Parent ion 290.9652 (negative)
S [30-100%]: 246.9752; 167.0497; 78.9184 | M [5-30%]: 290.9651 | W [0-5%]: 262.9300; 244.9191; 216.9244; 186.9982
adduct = [M-H]-
neutral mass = 291.9735
formula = C13H9BrO3
rdbe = 9
class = Benzene and substituted derivatives / Biphenyls and derivatives
smiles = O=C(O)c1cc(-c2ccccc2)cc(Br)c1O
name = 3-Bromo-5-phenylsalicylic acid
instrument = Orbitrap ID-X
collision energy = 30% (normalized)
